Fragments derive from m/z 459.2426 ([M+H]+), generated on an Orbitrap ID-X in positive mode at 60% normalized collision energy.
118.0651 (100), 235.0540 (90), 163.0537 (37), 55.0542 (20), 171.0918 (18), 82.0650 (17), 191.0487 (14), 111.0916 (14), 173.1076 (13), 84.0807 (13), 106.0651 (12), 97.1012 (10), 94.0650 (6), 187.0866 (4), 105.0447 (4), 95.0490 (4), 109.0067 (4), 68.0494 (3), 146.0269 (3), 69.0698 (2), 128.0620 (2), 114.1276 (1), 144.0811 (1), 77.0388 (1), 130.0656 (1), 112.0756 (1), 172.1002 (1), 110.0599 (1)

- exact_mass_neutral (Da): 458.2352
- what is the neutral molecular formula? C24H34N4O3S
- Annotate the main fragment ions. 191.0487 C6H11N2O3S+; 173.1076 C11H13N2+; 171.0918 C11H11N2+; 163.0537 C5H11N2O2S+; 118.0651 C8H8N+; 111.0916 C6H11N2+; 82.0650 C5H8N+; 55.0542 C4H7+
- Please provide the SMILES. n1(-c2ccccc2)nc(C)c(S(=O)(=O)N2CCC(C(=O)NC3CCCCCC3)CC2)c1C
